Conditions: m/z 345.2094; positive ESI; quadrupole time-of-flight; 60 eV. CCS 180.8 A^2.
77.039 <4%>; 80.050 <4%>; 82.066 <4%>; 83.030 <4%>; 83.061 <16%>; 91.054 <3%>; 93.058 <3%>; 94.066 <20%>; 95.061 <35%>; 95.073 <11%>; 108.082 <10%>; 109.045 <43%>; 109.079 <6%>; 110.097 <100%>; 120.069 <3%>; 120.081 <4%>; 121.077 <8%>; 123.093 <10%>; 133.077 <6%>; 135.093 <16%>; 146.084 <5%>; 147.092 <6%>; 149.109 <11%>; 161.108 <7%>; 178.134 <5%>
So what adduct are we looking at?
[M+H]+
Which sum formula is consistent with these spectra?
C19H25FN4O
Fragment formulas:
178.134 C10H16N3+, 110.097 C7H12N+, 109.045 C7H6F+, 95.061 C5H7N2+, 83.061 C4H7N2+
Best-matching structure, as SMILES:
CN1CCCC(CNC(=O)Cc2ccccc2F)C1c1cncn1C
So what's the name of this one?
2-(2-fluorophenyl)-N-{[(2R,3S)-1-methyl-2-(1-methyl-1H-imidazol-5-yl)piperidin-3-yl]methyl}acetamide
